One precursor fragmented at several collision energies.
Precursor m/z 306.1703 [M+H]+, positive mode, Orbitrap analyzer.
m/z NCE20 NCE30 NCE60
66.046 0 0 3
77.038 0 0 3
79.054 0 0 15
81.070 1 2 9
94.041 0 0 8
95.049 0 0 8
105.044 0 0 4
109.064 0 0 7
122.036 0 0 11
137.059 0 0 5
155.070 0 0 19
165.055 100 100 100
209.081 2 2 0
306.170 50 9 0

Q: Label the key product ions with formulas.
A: 165.055 C9H9O3+, 122.036 C7H6O2+, 79.054 C6H7+
Q: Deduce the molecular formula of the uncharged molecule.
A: C17H23NO4
Q: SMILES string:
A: c1c(C(=O)N2CCOC3CCCCC32)ccc(OC)c1OC
